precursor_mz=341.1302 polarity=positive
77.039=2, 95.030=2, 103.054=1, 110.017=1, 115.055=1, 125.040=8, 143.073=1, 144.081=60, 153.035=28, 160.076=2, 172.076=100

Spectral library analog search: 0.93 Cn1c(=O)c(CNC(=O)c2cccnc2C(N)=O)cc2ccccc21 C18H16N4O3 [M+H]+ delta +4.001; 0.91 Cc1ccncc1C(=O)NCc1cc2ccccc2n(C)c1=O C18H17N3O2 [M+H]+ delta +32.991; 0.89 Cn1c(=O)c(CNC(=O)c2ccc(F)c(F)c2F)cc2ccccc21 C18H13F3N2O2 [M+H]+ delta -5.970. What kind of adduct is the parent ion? [M+H]+. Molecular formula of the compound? C19H17FN2O3. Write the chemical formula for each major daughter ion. 153.035 C8H6FO2+; 144.081 C10H10N+; 125.040 C7H6FO+. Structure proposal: COc1cc(C(=O)NCc2cc3ccccc3n(C)c2=O)ccc1F. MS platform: Bruker timsTOF Pro 2. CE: 40 eV. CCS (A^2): 180.8.
